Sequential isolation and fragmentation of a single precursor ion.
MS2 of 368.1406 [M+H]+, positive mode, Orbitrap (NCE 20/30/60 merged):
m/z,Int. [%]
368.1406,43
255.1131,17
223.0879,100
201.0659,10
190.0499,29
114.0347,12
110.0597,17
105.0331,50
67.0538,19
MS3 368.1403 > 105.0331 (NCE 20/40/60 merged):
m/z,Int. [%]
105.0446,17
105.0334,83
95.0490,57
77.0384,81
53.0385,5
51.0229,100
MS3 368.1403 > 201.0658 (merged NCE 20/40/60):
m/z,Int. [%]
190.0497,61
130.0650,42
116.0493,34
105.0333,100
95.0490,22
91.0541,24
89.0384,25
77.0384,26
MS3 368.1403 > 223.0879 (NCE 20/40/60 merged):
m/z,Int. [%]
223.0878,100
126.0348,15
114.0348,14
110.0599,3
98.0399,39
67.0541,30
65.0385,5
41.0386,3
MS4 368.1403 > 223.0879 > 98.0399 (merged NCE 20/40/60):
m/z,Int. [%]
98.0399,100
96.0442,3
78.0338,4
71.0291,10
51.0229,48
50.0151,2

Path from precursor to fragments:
C20H19FN3O3+ -(C13H14FN3O2)-> C7H5O+
C20H19FN3O3+ -(C9H10FNO)-> C11H9N2O2+
C20H19FN3O3+ -(C9H7NO)-> C11H12FN2O2+ -(C6H7NO2)-> C5H5FN+
Which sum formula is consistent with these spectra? C20H18FN3O3
SMILES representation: O=C(c1cc(-c2ccccc2)on1)N1CCC(COc2ccc(F)cn2)C1
